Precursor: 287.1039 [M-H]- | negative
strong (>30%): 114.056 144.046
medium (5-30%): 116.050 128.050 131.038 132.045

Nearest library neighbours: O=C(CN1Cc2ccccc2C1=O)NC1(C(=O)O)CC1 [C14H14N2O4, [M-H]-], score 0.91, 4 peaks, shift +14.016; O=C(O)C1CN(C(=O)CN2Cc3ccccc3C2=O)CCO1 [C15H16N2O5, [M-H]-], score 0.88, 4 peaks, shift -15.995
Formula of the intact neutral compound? C15H16N2O4
Fragment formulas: 144.046 C9H6NO-, 132.045 C8H6NO-, 131.038 C8H5NO-, 116.050 C8H6N-, 114.056 C5H8NO2-
Substructure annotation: carboxylic acid, amide, lactam, benzene ring
Putative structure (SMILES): O=C(CN1Cc2ccccc2C1=O)NC1CC(C(=O)O)C1
Best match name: (1s,3s)-3-[2-(1-oxo-2,3-dihydro-1H-isoindol-2-yl)acetamido]cyclobutane-1-carboxylic acid
Instrument: Bruker timsTOF Pro 2
Collision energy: 60 eV
Collision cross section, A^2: 178.1
